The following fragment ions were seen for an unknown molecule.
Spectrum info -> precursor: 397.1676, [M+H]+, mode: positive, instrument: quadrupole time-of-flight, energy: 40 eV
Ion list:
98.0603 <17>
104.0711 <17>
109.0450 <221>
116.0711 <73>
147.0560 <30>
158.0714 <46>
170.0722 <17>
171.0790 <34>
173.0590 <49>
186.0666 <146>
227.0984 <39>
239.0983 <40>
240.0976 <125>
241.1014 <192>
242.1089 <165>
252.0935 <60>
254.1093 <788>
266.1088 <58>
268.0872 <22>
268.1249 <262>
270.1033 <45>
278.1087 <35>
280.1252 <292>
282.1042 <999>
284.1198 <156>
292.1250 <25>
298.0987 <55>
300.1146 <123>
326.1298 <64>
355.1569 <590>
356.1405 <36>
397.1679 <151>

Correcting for [M+H]+, the parent compound comes out at 397.1676 - 1.0073 = 396.1603 Da.
Taking C21H21FN4O3 from the 122 candidates at 10 ppm (+1.4 ppm error, RDBE 13).
Product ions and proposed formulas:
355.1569 C19H20FN4O2+, loss of ketene (C2H2O)
284.1198 C16H15FN3O+, loss of C5H7NO2
282.1042 C16H13FN3O+, loss of C5H9NO2
280.1252 C17H15FN3+, loss of C4H7NO3
268.1249 C16H15FN3+, loss of C5H7NO3
254.1093 C15H13FN3+, loss of C6H9NO3
242.1089 C14H13FN3+, loss of C7H9NO3
186.0666 C10H8N3O+, loss of C11H14FNO2
109.0450 C7H6F+, loss of C14H16N4O3; fluorobenzyl
Annotated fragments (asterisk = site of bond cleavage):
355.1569 *N1CC(OCC(=O)Nc2ccc3[nH]c(Cc4ccccc4F)nc3c2)C1
284.1198 *CC(=O)Nc1ccc2[nH]c(Cc3ccccc3F)nc2c1
282.1042 *CC(=O)Nc1ccc2[nH]c(Cc3ccccc3F)nc2c1
242.1089 *Nc1ccc2[nH]c(Cc3ccccc3F)nc2c1
Taken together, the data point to CC(=O)N1CC(OCC(=O)Nc2ccc3[nH]c(Cc4ccccc4F)nc3c2)C1 (C21H21FN4O3).
